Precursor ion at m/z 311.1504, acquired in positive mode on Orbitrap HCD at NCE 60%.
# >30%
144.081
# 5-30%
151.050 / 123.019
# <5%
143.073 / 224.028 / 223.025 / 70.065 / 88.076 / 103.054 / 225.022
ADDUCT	[M+H]+
CANDIDATE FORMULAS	C8H20FN8O2P (+0.1 ppm), C17H18N4O2 (+0.5 ppm), C10H18N10S (-1.7 ppm); 17 CHNOPSFCl formulas within 5 ppm
FORMULA	C17H18N4O2
PRECURSOR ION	C17H19N4O2+
FRAGMENTS	151.050 C7H7N2O2+; 144.081 C10H10N+; 123.019 C5H3N2O2+
SMILES	Cc1cc2cc(CNC(=O)c3cnn4c3OCCC4)ccc2[nH]1
